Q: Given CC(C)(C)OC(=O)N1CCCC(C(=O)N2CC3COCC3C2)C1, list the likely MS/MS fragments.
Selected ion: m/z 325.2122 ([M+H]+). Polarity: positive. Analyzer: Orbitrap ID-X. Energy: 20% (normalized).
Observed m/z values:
225.1592|723(C12H21N2O2+) 251.1384|308(C13H19N2O3+) 269.1490|999(C13H21N2O4+)
